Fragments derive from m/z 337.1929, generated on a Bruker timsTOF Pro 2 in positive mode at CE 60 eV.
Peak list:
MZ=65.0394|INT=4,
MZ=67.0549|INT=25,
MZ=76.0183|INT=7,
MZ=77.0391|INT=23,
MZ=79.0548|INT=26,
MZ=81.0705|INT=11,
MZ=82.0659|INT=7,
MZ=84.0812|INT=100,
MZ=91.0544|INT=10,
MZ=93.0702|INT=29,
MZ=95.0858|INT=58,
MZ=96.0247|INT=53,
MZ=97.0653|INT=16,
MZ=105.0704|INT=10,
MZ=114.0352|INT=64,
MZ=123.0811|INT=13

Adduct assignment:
[M+H]+
Exact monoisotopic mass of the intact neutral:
336.1849
Which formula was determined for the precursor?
C18H26FN2O3+
Assigned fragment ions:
114.0352 C5H5FNO+, 96.0247 C5H3FN+, 95.0858 C7H11+, 93.0702 C7H9+, 84.0812 C5H10N+
Fragment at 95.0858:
C7H11+
Interpret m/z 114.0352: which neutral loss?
C13H21NO2
Diagnostic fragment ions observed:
84.0812 = tetrahydropyridinium (piperidine type)
Candidate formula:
C18H25FN2O3
Anyone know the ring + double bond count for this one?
7
Functional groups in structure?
amide; pyridine; piperidine; aryl fluoride
Connectivity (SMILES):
O=C(CCC1CCOCC1)N1CCC(Oc2ncccc2F)CC1
